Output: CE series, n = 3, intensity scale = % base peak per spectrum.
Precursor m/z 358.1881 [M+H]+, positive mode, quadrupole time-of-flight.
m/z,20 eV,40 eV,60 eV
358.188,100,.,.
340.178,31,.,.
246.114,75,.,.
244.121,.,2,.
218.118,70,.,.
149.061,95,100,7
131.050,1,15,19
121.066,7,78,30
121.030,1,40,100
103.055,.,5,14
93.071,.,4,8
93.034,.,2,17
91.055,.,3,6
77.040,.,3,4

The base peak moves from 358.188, C18H24N5O3+, at the lowest energy to 121.030, C7H5O2+, at the highest.
{"fragments": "340.178 C18H22N5O2+, 246.114 C14H16NO3+, 218.118 C13H16NO2+, 149.061 C9H9O2+, 131.050 C9H7O+, 121.066 C8H9O+, 121.030 C7H5O2+, 103.055 C8H7+", "formula": "C18H23N5O3", "name": "1-(2-ethoxybenzoyl)-N-[(4-methyl-4H-1,2,4-triazol-3-yl)methyl]pyrrolidine-2-carboxamide", "smiles": "CCOc1ccccc1C(=O)N1CCCC1C(=O)NCc1nncn1C"}
